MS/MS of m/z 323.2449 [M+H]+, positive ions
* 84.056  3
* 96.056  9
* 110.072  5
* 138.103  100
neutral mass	322.2369
formula	C17H30N4O2
precursor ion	C17H31N4O2+
fragments	138.103 C7H12N3+, 96.056 C4H6N3+
smiles	Cc1nnc(C(NC(=O)C(C)OC2CCCCCC2)C(C)C)[nH]1
name	2-(cycloheptyloxy)-N-[2-methyl-1-(5-methyl-4H-1,2,4-triazol-3-yl)propyl]propanamide
instrument	Bruker timsTOF Pro 2
collision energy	40 eV
ccs	186.4
